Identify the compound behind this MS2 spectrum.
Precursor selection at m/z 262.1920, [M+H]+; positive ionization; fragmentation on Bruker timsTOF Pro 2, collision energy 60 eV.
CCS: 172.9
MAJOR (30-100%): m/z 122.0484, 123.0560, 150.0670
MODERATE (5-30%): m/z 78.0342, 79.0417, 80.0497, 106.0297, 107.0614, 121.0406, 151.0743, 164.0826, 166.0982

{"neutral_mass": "261.1841", "precursor_ion": "C15H24N3O+", "fragments": "166.0982 C8H12N3O+; 164.0826 C8H10N3O+; 151.0743 C7H9N3O+; 150.0670 C7H8N3O+; 123.0560 C6H7N2O+; 122.0484 C6H6N2O+; 80.0497 C5H6N+; 78.0342 C5H4N+", "formula": "C15H23N3O", "rdbe": "6", "groups": "amide, aniline nitrogen, pyridine", "smiles": "CC1CCC(NC(=O)c2ccnc(N(C)C)c2)CC1", "name": "2-(dimethylamino)-N-[(1r,4r)-4-methylcyclohexyl]pyridine-4-carboxamide"}
